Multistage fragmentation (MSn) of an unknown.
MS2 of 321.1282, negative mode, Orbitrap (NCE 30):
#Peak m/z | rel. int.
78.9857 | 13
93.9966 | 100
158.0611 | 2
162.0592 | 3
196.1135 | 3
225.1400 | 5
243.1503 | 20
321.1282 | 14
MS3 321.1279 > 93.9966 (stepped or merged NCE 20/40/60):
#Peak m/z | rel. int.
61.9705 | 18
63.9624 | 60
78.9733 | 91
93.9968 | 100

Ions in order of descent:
C16H21N2O3S- -(C15H17NO)-> CH4NO2S-
adduct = [M-H]-
formula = C16H22N2O3S
smiles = CS(=O)(=O)N1CCC(C(=O)NC2(c3ccccc3)CC2)CC1
